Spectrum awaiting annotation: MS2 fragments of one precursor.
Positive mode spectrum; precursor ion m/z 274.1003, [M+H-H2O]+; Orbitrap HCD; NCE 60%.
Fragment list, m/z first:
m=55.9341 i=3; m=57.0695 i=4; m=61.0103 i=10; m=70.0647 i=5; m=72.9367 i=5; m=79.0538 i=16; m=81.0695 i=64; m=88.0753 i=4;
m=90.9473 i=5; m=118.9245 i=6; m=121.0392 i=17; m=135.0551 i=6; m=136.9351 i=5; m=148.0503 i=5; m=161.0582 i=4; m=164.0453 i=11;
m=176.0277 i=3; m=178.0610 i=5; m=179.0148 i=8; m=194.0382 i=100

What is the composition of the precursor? C14H16N3OS+
Looking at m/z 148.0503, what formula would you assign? C7H6N3O+
Characteristic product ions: 57.0695 = butyl cation
Which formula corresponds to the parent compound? C14H17N3O2S
rdbe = 8
What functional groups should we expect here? alcohol; thioether; pyridine; pyrimidine
Please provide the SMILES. c1(SC)ncc2ccc(=O)n(C3CCCC3(C)O)c2n1
